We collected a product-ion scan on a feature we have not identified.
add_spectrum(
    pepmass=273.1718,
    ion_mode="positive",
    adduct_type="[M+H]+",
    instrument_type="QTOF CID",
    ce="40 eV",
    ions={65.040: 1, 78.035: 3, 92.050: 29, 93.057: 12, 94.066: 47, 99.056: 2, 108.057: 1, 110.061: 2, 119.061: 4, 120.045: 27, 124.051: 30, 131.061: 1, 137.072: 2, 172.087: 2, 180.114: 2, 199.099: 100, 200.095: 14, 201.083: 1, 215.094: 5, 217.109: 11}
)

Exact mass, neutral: 272.1637
What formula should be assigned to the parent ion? C15H21N4O+
Major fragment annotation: 199.099 C11H11N4+, 124.051 C5H6N3O+, 120.045 C7H6NO+, 94.066 C6H8N+, 92.050 C6H6N+
How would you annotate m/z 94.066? C6H8N+
Anyone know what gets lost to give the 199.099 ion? C4H10O
Assigned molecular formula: C15H20N4O
From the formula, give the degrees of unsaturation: 8
What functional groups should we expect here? amide, pyridine, pyrazole
Inferred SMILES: CCC(C)n1nc(NC(=O)c2cncc(C)c2)cc1C
